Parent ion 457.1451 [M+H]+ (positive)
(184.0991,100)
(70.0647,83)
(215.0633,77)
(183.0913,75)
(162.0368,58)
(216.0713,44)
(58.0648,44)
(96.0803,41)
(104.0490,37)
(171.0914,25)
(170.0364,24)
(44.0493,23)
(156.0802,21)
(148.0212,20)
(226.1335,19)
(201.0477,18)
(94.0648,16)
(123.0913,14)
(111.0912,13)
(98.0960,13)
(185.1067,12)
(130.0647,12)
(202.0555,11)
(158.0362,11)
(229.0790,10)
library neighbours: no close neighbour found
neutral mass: 456.1387
formula: C23H25ClN4O2S
smiles: COc1ccc(NC(=O)CSC2=NC3(CCN(C)CC3)N=C2c2ccccc2)cc1Cl
instrument: Orbitrap ID-X
collision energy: NCE 60%
